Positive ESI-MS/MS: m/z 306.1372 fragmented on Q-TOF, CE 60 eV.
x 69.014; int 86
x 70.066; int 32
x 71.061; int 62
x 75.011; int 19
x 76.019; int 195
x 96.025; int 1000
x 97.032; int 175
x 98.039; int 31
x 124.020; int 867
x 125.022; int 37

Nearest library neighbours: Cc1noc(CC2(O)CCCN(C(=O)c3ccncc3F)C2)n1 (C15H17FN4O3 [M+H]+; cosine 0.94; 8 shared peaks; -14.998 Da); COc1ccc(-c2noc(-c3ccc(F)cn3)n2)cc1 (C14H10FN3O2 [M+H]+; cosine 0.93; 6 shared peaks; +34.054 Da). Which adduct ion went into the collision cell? [M+H]+. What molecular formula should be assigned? C14H16FN5O2. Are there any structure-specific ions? 70.066 = pyrrolinium (proline/pyrrolidine immonium). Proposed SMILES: CN(C)c1noc(C2CCCN2C(=O)c2ccncc2F)n1.
